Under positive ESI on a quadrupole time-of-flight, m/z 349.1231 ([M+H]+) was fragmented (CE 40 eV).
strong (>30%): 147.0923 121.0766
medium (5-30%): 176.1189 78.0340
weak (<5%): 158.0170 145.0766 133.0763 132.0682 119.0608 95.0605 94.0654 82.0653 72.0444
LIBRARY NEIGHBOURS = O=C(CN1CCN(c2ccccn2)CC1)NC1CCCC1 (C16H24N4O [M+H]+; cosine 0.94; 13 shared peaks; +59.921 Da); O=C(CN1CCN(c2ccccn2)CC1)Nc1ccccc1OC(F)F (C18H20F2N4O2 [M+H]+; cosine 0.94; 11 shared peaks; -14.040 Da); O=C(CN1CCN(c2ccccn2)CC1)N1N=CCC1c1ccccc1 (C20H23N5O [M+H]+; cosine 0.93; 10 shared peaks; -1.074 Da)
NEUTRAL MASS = 348.1153
FORMULA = C17H18ClFN4O
FRAGMENTS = 121.0766 C7H9N2+, 119.0608 C7H7N2+, 78.0340 C5H4N+
SMILES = O=C(CN1CCN(c2ccccn2)CC1)Nc1ccc(F)c(Cl)c1
